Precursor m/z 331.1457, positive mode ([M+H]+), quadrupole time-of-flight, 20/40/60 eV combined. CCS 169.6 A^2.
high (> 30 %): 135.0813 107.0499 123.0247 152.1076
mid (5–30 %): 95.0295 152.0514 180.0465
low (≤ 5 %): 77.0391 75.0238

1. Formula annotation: C18H19FN2O3
2. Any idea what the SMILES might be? c1(C(=O)NCC(=O)NC(C)Cc2ccc(O)cc2)cccc(F)c1
3. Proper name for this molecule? 2-[(3-fluorophenyl)formamido]-N-[1-(4-hydroxyphenyl)propan-2-yl]acetamide
